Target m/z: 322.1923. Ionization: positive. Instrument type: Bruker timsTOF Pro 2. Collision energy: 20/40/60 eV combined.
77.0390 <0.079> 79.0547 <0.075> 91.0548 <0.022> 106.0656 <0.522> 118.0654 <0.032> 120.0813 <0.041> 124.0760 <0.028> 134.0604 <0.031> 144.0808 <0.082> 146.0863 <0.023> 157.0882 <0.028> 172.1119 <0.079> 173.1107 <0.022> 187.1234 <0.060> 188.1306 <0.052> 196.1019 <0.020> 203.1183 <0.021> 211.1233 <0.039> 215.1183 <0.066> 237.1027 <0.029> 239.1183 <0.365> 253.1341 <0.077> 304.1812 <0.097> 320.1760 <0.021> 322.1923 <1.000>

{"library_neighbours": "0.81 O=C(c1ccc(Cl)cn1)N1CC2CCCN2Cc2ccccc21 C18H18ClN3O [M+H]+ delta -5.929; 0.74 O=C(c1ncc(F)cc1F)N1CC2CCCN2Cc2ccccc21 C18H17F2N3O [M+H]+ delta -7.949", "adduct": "[M+H]+", "formula": "C20H23N3O", "precursor_ion": "C20H24N3O+", "diagnostic_ions": "77.0390 = phenyl", "smiles": "CCc1ccnc(C(=O)N2CC3CCCN3Cc3ccccc32)c1"}
